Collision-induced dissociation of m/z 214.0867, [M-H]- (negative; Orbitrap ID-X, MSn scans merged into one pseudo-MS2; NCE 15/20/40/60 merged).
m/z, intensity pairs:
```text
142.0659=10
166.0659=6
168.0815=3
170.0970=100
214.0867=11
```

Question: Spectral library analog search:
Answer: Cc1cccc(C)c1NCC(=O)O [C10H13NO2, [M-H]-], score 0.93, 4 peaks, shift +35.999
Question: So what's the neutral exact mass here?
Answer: 215.0946
Question: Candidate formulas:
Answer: C8H14ClN5 (+0.9 ppm), C8H13F4NO (+3.0 ppm), C13H13NO2 (-3.0 ppm), C6H10FN7O (+4.1 ppm), C5H15ClFN5O (-4.4 ppm)
Question: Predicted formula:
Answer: C13H13NO2
Question: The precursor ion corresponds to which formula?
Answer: C13H12NO2-
Question: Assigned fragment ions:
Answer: 170.0970 C12H12N-; 166.0659 C12H8N-; 142.0659 C10H8N-
Question: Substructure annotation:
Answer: carboxylic acid, benzene ring, pyridine
Question: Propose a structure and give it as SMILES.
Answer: CCc1c(C)nc2ccccc2c1C(=O)O
